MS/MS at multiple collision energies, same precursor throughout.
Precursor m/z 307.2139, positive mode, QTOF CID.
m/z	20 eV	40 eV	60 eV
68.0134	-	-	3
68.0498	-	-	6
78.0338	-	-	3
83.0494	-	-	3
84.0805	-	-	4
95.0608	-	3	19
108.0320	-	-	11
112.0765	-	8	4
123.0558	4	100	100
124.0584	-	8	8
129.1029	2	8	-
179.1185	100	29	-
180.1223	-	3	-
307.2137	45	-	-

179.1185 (C10H15N2O+) rules the low-energy spectrum, and 123.0558 (C6H7N2O+) rules the high-energy one.
- Determine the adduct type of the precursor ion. [M+H]+
- Top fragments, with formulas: 179.1185 C10H15N2O+, 123.0558 C6H7N2O+, 108.0320 C5H4N2O+, 95.0608 C5H7N2+
- Which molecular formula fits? C16H26N4O2
- Any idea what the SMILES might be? CCc1c(C(=O)N2CC(C)C(C(N)=O)C2)cnn1CC(C)C
